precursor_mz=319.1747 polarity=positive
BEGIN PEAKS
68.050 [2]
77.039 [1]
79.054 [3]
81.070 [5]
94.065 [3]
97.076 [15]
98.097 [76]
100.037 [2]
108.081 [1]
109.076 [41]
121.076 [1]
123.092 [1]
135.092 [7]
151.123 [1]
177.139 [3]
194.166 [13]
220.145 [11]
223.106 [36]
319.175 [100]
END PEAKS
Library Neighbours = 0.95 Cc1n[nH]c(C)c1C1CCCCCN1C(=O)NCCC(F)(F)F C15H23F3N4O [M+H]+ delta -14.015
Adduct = [M+H]+
Formula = C14H21F3N4O
Smiles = Cc1n[nH]c(C)c1C1CCCCCN1C(=O)NCC(F)(F)F
Instrument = Bruker timsTOF Pro 2
Collision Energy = 20/40/60 eV combined
Ccs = 173.0
